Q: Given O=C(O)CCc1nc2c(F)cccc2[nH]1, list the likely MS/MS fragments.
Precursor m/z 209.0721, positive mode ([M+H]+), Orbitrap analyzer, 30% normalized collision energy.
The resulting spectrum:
Big peaks (>30%)	191.0615 [C10H8FN2O+]
Mid-size peaks (5-30%)	149.0508 [C8H6FN2+], 163.0664 [C9H8FN2+], 209.0723 [C10H10FN2O2+]
